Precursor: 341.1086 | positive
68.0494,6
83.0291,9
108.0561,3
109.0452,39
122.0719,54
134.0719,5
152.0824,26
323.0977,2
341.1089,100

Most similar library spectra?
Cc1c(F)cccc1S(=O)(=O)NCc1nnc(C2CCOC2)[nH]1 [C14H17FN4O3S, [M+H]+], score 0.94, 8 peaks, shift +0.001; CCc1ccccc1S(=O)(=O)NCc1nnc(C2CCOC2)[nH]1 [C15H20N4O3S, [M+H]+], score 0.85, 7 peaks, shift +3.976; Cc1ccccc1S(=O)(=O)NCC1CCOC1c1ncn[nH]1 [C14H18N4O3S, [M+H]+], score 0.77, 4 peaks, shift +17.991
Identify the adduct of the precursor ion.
[M+H]+
Give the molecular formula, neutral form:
C14H17FN4O3S
Identify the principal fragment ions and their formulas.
109.0452 C7H6F+, 108.0561 C5H6N3+
Telltale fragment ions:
109.0452 = fluorobenzyl
Anyone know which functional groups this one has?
sulfonamide; benzene ring; aryl fluoride
Proposed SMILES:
Cc1ccc(F)cc1S(=O)(=O)NCc1nnc(C2CCOC2)[nH]1
So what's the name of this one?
5-fluoro-2-methyl-N-{[5-(oxolan-3-yl)-4H-1,2,4-triazol-3-yl]methyl}benzene-1-sulfonamide
Instrument:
Bruker timsTOF Pro 2
Which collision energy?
stepped 20/40/60 eV
CCS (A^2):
178.8
